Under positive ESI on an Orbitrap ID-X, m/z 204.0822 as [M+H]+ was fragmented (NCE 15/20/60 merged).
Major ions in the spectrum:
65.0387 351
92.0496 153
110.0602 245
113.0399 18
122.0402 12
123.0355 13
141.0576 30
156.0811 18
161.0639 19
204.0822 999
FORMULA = C12H10FNO
NAME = Fluorofenidone
SMILES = Cc1ccc(=O)n(-c2cccc(F)c2)c1
